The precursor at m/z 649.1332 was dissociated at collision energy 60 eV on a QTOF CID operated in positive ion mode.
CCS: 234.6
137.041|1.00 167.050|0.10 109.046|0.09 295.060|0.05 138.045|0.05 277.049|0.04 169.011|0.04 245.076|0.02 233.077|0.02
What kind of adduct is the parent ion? [2M+H]+. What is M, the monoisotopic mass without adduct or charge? 324.0632. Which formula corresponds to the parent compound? C16H14F2O3S. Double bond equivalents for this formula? 9. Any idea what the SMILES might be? O=S(Cc1cccc(F)c1)Cc1cc(F)cc2c1OCOC2.
